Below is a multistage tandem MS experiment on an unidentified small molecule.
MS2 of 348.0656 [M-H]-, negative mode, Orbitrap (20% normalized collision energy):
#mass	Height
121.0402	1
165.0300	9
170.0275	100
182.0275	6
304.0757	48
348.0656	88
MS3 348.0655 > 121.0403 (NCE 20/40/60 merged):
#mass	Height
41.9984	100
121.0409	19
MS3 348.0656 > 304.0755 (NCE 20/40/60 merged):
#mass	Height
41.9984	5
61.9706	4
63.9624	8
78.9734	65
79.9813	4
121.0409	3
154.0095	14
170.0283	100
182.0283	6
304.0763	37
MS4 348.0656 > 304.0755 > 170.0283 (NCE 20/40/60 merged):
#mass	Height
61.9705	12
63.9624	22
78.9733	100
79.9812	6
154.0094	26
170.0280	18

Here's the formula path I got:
C15H14N3O5S- -(C9H9NO4S)-> C6H5N2O-
C15H14N3O5S- -(CO2)-> C14H14N3O3S- -(C7H6N2O)-> C7H8NO2S-
Provide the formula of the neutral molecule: C15H15N3O5S
Structure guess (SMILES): NS(=O)(=O)c1ccc(CCNC(=O)c2ccnc(C(=O)O)c2)cc1
